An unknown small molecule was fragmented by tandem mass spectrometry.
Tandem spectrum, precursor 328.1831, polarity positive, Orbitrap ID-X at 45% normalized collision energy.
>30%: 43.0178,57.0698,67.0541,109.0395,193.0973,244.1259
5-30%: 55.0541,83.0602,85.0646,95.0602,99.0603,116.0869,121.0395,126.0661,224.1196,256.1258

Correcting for [M+H]+, the parent compound comes out at 328.1831 - 1.0073 = 327.1758 Da.
Entry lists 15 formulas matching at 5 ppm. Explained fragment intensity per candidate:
C16H23F2N3O2 0.0 ppm, 100%
C11H21N9O3 -2.8 ppm, 90%
C19H22FN3O +3.5 ppm, 91%
C9H20F3N9O +4.7 ppm, 67%
The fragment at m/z 193.0973 argues against C19H22FN3O, since only C16H23F2N3O2 gives a fit, namely C10H13N2O2+.
C16H23F2N3O2 is favoured by the fragmentation data (0.0 ppm; RDBE 6).
So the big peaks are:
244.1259 C11H16F2N3O+, loss of C5H8O
193.0973 C10H13N2O2+, loss of C6H11F2N
109.0395 C5H5N2O+, loss of C11H19F2NO
67.0541 C5H7+, loss of C11H17F2N3O2
57.0698 C4H9+, loss of C12H15F2N3O2; butyl cation
55.0541 C4H7+, loss of C12H17F2N3O2
43.0178 C2H3O+, loss of C14H21F2N3O
Top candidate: N-(4,4-difluorocyclohexyl)-5-methyl-1-(oxan-4-yl)-1H-pyrazole-4-carboxamide, C16H23F2N3O2, SMILES Cc1c(C(=O)NC2CCC(F)(F)CC2)cnn1C1CCOCC1
